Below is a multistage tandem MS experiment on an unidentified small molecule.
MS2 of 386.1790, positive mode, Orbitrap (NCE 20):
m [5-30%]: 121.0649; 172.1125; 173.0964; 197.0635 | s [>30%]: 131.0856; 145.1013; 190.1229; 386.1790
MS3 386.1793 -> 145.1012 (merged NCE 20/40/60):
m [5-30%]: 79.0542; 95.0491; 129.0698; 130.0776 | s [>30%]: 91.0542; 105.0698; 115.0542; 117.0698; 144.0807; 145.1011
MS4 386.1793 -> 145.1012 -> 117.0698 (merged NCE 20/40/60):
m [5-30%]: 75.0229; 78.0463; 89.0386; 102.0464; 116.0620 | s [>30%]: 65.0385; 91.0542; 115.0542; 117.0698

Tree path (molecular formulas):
C22H28NO3S+ -(C11H15NO3S)-> C11H13+ -(C2H4)-> C9H9+
Question: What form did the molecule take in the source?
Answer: [M+H]+
Question: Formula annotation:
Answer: C22H27NO3S
Question: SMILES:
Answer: CCS(=O)(=O)c1ccc(C(C)NC(=O)C2(c3cccc(C)c3)CCC2)cc1
